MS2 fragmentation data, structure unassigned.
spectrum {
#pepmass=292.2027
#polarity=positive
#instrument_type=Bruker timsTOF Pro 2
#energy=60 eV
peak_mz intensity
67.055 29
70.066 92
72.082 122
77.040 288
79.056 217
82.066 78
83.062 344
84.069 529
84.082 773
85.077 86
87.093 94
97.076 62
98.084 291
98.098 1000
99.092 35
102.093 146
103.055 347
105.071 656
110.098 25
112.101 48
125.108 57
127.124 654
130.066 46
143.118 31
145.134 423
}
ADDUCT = [M+H]+
FORMULA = C16H25N3O2
SMILES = CC(O)CN1CCN(C(=O)NCCc2ccccc2)CC1
NAME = 4-(2-hydroxypropyl)-N-(2-phenylethyl)piperazine-1-carboxamide
